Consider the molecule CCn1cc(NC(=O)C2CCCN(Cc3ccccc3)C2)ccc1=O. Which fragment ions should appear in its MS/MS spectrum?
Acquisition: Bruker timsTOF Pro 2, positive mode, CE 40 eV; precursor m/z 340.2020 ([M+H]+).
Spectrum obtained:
340.202  28 <C20H26N3O2+> | 322.191  26 <C20H24N3O+> | 202.123  109 <C13H16NO+> | 177.103  35 <C10H13N2O+> | 174.128  182 <C12H16N+> | 165.067  49 <C8H9N2O2+> | 151.087  26 <C8H11N2O+> | 139.087  47 <C7H11N2O+> | 138.079  30 <C7H10N2O+> | 134.097  57 <C9H12N+> | 91.055  1000 <C7H7+> | 84.081  24 <C5H10N+>
Ion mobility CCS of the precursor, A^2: 189.7
